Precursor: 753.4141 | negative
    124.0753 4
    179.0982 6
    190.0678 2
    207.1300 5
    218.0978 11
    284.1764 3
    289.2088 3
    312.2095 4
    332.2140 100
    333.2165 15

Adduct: [2M-H]-
Neutral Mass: 377.2115
Formula: C20H28FN3O3
Groups: carboxylic acid, amide, tertiary amine, aniline nitrogen, benzene ring, piperazine, aryl fluoride
Smiles: CCN1CCN(c2ccc(F)cc2C(C)NC(=O)C2(C(=O)O)CCC2)CC1
Instrument: Bruker timsTOF Pro 2
Collision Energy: 60 eV
Ccs: 275.5
